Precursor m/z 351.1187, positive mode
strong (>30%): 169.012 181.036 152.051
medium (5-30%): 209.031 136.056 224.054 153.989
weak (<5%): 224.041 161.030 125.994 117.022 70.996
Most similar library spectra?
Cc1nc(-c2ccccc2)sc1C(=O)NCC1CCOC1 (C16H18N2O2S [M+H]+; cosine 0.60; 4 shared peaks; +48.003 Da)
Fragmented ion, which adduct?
[M+H]+
Candidate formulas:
C15H13F3N6O (+3.2 ppm), C17H19FN2O3S (+3.9 ppm), C18H12F2N6 (+6.5 ppm); 103 CHNOPSFCl formulas within 10 ppm
What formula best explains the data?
C17H19FN2O3S
Structure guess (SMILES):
COc1ccc(-c2nc(C)c(C(=O)NCC(O)C3CC3)s2)c(F)c1
Instrument:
Bruker timsTOF Pro 2
Energy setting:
60 eV
